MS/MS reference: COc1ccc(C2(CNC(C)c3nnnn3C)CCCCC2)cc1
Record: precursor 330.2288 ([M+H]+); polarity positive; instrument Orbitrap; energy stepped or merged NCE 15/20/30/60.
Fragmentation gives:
strong (>30%): 121.065 246.185
medium (5-30%): 44.049 203.143
